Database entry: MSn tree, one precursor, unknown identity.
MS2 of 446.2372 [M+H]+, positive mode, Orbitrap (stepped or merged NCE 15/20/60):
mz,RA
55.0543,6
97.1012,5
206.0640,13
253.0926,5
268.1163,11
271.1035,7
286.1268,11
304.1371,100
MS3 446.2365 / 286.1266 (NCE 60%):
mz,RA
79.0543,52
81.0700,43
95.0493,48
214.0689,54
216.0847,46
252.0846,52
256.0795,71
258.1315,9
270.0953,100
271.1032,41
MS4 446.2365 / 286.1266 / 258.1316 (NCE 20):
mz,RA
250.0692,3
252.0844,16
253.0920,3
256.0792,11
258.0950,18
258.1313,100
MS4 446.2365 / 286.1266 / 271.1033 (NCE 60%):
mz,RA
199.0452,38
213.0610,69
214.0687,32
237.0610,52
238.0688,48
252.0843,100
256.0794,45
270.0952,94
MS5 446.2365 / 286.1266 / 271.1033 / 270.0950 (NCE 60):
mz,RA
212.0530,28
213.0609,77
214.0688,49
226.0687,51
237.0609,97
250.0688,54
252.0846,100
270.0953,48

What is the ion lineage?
C25H36NO4S+, minus C8H16O3 gives C17H20NOS+, minus CO gives C16H20NS+
C25H36NO4S+, minus C8H16O3 gives C17H20NOS+, minus CH3 gives C16H17NOS+, minus H gives C16H16NOS+
{"formula": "C25H35NO4S", "smiles": "CC1CCC(C(=O)N(c2cc(C#CC(C)(C)C)sc2C(=O)O)C2CCC(O)CC2)CC1", "name": "Lomibuvir"}
